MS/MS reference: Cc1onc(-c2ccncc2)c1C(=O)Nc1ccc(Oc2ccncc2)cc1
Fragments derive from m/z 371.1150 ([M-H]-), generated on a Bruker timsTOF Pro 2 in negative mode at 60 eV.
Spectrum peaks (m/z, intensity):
below 5%: m/z 159.054 / 94.028 / 134.023 [C7H4NO2-] / 107.039 / 92.028 / 66.000 / 118.030 [C7H4NO-]
5-30%: m/z 115.030 [C7H3N2-] / 94.031 [C5H4NO-] / 104.050 [C7H6N-] / 78.036 [C5H4N-] / 158.049 [C9H6N2O-]
above 30% of base peak: m/z 82.031 [C4H4NO-] / 116.038 [C7H4N2-] / 117.047 [C7H5N2-]
